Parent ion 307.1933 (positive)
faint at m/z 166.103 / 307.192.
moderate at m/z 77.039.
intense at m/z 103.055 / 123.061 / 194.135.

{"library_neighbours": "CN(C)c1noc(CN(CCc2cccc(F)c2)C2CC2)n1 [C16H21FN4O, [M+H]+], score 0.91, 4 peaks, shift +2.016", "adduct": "[M+H]+", "candidate_formulas": "C16H23FN4O (+1.4 ppm), C16H31FS2 (+2.9 ppm), C16H26N4S (-5.9 ppm), C17H32Cl2 (-6.8 ppm); 16 CHNOPSFCl formulas within 10 ppm", "formula": "C16H23FN4O", "fragments": "194.135 C12H17FN+; 166.103 C10H13FN+; 123.061 C8H8F+; 103.055 C8H7+; 77.039 C6H5+", "name": "5-({[2-(3-fluorophenyl)ethyl](propyl)amino}methyl)-N,N-dimethyl-1,2,4-oxadiazol-3-amine", "smiles": "CCCN(CCc1cccc(F)c1)Cc1nc(N(C)C)no1", "instrument": "Bruker timsTOF Pro 2", "collision_energy": "20/40/60 eV combined", "ccs": "169.4"}
